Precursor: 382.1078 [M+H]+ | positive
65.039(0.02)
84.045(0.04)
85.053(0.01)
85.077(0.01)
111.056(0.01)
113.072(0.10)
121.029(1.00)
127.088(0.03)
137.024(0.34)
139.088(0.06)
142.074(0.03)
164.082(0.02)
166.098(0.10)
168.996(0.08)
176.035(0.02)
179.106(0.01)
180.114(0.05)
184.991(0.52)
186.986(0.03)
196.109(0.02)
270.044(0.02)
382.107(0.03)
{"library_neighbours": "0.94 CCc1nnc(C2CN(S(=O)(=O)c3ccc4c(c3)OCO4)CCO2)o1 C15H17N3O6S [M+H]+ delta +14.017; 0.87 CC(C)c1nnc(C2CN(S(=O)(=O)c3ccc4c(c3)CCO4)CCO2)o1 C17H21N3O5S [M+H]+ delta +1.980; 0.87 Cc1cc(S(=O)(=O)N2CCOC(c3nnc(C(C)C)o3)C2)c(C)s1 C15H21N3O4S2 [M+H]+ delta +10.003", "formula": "C16H19N3O6S", "fragments": "184.991 C7H5O4S+, 180.114 C9H14N3O+, 168.996 C7H5O3S+, 166.098 C8H12N3O+, 139.088 C7H11N2O+, 121.029 C7H5O2+, 113.072 C5H9N2O+, 84.045 C4H6NO+", "name": "4-(1,3-dioxaindane-5-sulfonyl)-2-[5-(propan-2-yl)-1,3,4-oxadiazol-2-yl]morpholine", "smiles": "CC(C)c1nnc(C2CN(S(=O)(=O)c3ccc4c(c3)OCO4)CCO2)o1", "instrument": "Bruker timsTOF Pro 2", "collision_energy": "40 eV", "ccs": "185.2"}
